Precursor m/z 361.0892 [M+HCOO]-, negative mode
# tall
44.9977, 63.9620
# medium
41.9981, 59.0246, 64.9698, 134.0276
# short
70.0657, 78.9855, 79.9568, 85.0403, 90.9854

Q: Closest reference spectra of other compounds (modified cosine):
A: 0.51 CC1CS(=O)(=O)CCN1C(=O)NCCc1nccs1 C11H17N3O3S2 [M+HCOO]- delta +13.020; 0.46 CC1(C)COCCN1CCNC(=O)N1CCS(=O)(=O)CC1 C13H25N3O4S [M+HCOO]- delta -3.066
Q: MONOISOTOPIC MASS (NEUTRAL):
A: 316.0915
Q: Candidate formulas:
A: C16H16F4S (+0.4 ppm), C12H22ClFO4S (-0.4 ppm), C13H20N2O3S2 (-1.7 ppm), C10H18F2N2O5S (+1.7 ppm); 32 CHNOPSFCl formulas within 5 ppm
Q: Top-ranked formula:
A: C13H20N2O3S2
Q: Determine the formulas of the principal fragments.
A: 63.9620 O2S-, 59.0246 CH3N2O-, 41.9981 CNO-
Q: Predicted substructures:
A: sulfone, urea, thiophene
Q: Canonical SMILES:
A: Cc1ccc(CC(C)NC(=O)N2CCS(=O)(=O)CC2)s1
Q: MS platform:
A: Orbitrap ID-X
Q: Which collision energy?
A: NCE 60%
